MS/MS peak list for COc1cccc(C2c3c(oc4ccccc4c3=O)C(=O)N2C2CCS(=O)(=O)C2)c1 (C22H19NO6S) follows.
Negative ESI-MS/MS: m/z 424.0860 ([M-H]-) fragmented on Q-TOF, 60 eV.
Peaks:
strong (>30%): 145.030 [C9H5O2-] 170.024 [C10H4NO2-] 262.052 [C16H8NO3-] 291.054 [C17H9NO4-]
medium (5-30%): 101.041 [C8H5-] 102.035 129.035 [C9H5O-] 191.050 219.045 [C15H7O2-] 234.056 [C15H8NO2-] 246.056 [C16H8NO2-] 248.048 263.057 263.069 [C17H11O3-] 278.081 [C17H12NO3-] 290.044 [C17H8NO4-]
